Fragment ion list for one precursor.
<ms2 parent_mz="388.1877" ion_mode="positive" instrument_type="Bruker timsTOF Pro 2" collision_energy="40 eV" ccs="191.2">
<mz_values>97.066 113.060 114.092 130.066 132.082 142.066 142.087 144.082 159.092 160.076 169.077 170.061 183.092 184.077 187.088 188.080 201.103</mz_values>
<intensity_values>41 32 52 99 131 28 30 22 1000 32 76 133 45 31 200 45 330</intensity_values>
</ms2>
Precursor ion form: [M+H]+
Determine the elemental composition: C20H25N3O5
Exam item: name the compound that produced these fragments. 4-{[2-acetamido-3-(1H-indol-3-yl)propanamido]methyl}oxane-4-carboxylic acid
Tentative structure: CC(=O)NC(Cc1c[nH]c2ccccc12)C(=O)NCC1(C(=O)O)CCOCC1
